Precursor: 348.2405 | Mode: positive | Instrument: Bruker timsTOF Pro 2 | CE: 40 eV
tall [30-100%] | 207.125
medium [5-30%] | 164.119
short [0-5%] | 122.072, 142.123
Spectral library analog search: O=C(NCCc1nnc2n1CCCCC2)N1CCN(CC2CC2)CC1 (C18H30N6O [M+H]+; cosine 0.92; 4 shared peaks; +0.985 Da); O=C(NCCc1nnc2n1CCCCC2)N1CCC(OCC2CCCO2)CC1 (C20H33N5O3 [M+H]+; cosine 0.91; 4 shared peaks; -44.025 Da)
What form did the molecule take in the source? [M+H]+
Neutral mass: 347.2321
Formulas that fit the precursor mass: C16H34N3O3P (-1.6 ppm), C17H34ClN3O2 (-2.1 ppm), C18H29N5O2 (+3.2 ppm), C17H33NO6 (+7.0 ppm); 12 CHNOPSFCl formulas within 10 ppm
Suggest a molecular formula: C18H29N5O2
Annotate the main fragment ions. 207.125 C10H15N4O+, 164.119 C9H14N3+
Which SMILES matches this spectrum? O=C(NCCc1nnc2n1CCCCC2)N1CCC2(CCCOC2)C1
